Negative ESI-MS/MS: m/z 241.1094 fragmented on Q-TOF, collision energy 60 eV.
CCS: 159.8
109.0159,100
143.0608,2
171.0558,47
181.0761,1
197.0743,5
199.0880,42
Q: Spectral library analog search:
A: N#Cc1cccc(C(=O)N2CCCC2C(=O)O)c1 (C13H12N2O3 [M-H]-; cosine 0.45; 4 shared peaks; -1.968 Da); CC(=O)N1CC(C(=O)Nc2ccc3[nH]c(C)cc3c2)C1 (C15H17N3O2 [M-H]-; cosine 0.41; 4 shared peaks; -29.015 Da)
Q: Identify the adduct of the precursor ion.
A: [M-H]-
Q: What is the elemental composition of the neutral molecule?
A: C13H14N4O
Q: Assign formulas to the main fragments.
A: 109.0159 C3HN4O-
Q: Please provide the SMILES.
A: O=C(Nc1nnc[nH]1)c1ccc2c(c1)CCCC2
